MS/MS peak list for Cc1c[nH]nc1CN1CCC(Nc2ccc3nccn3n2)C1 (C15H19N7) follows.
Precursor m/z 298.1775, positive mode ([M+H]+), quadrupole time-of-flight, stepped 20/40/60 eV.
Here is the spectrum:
m/z 298.1778(1.000) "C15H20N7+",95.0614(0.374) "C5H7N2+",204.1250(0.354) "C10H14N5+",135.0676(0.089) "C6H7N4+",120.0565(0.046) "C6H6N3+",175.0992(0.032) "C9H11N4+",187.0988(0.024) "C10H11N4+",164.1196(0.024) "C9H14N3+",176.0947(0.021) "C8H10N5+",161.0827(0.021) "C8H9N4+".
